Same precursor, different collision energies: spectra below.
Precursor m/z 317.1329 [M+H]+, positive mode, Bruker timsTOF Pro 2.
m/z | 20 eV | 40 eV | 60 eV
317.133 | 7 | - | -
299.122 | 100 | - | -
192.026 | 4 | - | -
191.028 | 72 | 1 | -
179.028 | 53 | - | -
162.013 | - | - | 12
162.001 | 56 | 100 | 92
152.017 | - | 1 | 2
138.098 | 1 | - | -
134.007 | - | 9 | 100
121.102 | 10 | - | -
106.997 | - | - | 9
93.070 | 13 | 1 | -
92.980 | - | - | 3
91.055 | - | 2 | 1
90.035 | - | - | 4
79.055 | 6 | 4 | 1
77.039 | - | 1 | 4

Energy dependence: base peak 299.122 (C17H19N2OS+) at low CE -> 134.007 (C7H4NS+) at high CE.
Assign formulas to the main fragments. 299.122 C17H19N2OS+; 191.028 C9H7N2OS+; 179.028 C8H7N2OS+; 162.001 C8H4NOS+; 134.007 C7H4NS+; 121.102 C9H13+; 93.070 C7H9+
So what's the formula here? C17H20N2O2S
Structure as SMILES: O=C(c1cccc2scnc12)N1CCC(O)(C2CCC2)CC1
